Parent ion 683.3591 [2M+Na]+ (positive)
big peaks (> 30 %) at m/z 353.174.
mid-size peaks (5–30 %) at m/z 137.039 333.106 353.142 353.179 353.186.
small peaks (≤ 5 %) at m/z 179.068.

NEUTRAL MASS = 330.1856
FORMULA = C18H23FN4O
PRECURSOR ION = C36H46F2N8NaO2+
GROUPS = amide, aniline nitrogen, benzene ring, pyrrolidine, pyrazole, aryl fluoride
SMILES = Cc1cc(C)n(C(C)C(=O)Nc2c(F)cccc2N2CCCC2)n1
INSTRUMENT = Bruker timsTOF Pro 2
COLLISION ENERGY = 40 eV
CCS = 255.3
